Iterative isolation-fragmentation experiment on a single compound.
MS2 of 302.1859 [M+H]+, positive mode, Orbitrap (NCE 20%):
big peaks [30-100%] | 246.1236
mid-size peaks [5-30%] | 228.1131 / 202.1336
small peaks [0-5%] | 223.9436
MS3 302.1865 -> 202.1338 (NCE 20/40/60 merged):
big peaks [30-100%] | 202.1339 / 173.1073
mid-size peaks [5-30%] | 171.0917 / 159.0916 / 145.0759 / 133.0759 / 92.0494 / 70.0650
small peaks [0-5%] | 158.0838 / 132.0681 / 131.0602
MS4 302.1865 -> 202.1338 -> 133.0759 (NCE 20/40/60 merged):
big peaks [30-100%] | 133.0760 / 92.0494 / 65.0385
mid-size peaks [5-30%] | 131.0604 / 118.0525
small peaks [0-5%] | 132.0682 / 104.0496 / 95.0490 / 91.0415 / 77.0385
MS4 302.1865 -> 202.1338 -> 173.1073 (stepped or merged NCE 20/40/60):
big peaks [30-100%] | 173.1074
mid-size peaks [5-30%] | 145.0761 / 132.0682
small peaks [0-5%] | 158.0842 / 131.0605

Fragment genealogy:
C17H24N3O2+ -(C5H8O2)-> C12H16N3+ -(C4H7N)-> C8H9N2+
C17H24N3O2+ -(C5H8O2)-> C12H16N3+ -(CH3N)-> C11H13N2+
Best-fit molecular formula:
C17H23N3O2
Deduced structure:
Cn1c(C2CCN(C(=O)OC(C)(C)C)C2)nc2ccccc21
